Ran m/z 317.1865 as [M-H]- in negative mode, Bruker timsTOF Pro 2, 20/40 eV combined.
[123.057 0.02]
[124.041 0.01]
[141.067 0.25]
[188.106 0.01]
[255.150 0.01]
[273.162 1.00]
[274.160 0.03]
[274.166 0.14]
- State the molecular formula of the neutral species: C18H26N2O3
- Neutral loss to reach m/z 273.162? C2H4O
- Compute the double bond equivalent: 7
- Candidate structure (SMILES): Cc1cc(C)c(CNC(=O)C(NC(=O)C2CC2)C(C)O)c(C)c1
